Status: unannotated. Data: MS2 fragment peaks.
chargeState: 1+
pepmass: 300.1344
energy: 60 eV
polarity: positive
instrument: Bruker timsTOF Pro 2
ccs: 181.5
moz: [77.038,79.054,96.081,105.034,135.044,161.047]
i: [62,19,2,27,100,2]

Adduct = [M+H]+
Formula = C16H17N3O3
Smiles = c1cc2c(cc1Cc1noc(C34CCN(CC3)C4)n1)OCO2
Name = 4-{3-[(1,3-dioxaindan-5-yl)methyl]-1,2,4-oxadiazol-5-yl}-1-azabicyclo[2.2.1]heptane
